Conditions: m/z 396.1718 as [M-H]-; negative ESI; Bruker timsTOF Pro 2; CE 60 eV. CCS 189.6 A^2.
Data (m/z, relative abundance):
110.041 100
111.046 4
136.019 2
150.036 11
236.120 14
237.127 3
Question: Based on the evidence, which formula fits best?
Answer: C22H24FN3O3
Question: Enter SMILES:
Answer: O=C(CN1CCN(C(=O)Cc2ccc3c(c2)CCO3)CC1)Nc1ccc(F)cc1
